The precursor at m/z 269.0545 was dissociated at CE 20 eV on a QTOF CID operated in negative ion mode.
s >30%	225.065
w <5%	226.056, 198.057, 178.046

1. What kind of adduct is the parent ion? [M-H]-
2. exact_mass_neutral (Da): 270.0616
3. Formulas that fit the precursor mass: C12H9F3N2O2 (+0.6 ppm), C8H19N2O2PS2 (-2.9 ppm), C9H10N4O6 (+6.5 ppm), C14H10N2O4 (-8.4 ppm), C10H8F6N2 (+9.7 ppm); 33 CHNOPSFCl formulas within 10 ppm
4. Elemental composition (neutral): C12H9F3N2O2
5. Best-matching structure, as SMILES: Cc1ccc(-n2ncc(C(=O)O)c2C(F)(F)F)cc1
